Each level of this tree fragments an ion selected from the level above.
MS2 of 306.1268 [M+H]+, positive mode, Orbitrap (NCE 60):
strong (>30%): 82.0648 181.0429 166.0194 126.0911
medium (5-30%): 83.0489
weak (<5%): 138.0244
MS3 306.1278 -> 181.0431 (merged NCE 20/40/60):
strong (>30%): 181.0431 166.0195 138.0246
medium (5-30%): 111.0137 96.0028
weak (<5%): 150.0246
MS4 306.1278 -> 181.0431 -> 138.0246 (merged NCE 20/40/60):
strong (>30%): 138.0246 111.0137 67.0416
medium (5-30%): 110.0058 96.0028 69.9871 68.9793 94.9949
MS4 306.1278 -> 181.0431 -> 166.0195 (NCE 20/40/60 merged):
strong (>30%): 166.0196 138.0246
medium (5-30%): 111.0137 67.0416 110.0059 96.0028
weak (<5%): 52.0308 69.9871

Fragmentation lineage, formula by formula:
C15H20N3O2S+ -(C7H11NO)-> C8H9N2OS+ -(C2H3O)-> C6H6N2S+
C15H20N3O2S+ -(C7H11NO)-> C8H9N2OS+ -(CH3)-> C7H6N2OS+
1. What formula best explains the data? C15H19N3O2S
2. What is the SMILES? COc1ccc2nc(NC(=O)CC3CCNCC3)sc2c1
3. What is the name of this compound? N-(6-methoxy-1,3-benzothiazol-2-yl)-2-(piperidin-4-yl)acetamide
